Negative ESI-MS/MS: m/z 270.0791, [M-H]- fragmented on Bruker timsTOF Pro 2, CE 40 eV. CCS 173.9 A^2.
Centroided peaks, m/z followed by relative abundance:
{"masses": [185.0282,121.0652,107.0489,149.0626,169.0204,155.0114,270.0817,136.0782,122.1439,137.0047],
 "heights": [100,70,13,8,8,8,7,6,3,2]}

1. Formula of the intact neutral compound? C12H17NO4S
2. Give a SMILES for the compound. COCc1cccc(S(=O)(=O)NC2CCOC2)c1
